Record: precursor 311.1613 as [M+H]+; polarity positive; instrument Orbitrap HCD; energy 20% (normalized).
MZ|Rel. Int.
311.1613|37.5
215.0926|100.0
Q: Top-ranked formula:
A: C16H18N6O
Q: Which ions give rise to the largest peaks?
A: 215.0926 C11H11N4O+
Q: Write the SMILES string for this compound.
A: Cc1cc(C)n(CCNC(=O)c2cc(-c3ccccn3)n[nH]2)n1
